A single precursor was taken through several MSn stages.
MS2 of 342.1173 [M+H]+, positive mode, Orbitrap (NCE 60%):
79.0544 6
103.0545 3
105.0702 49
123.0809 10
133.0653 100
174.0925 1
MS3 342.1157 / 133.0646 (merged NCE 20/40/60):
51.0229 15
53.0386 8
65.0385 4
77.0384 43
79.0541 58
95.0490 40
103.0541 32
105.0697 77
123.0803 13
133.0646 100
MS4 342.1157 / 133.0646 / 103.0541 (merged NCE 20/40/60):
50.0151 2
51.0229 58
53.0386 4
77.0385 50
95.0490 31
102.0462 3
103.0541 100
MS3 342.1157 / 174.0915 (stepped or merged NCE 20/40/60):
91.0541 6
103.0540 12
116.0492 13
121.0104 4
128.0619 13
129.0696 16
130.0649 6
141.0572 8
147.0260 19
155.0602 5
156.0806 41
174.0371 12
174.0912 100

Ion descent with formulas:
C19H20NO3S+, minus C10H11NO2S gives C9H9O+, minus CH2O gives C8H7+
C19H20NO3S+, minus C8H8O2S gives C11H12NO+
{"formula": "C19H19NO3S", "smiles": "Cc1ccc(C(=O)NCC(O)c2cc(-c3ccco3)cs2)c(C)c1"}
